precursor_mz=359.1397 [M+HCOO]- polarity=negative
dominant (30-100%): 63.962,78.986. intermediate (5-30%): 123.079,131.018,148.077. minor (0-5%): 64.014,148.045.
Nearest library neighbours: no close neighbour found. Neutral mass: 314.1413. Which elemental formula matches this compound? C13H22N4O3S. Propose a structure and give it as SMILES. CC(C)c1nn(C)cc1NC(=O)NC1(C)CCS(=O)(=O)C1. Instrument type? Bruker timsTOF Pro 2. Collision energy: 60 eV. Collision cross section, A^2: 200.8.
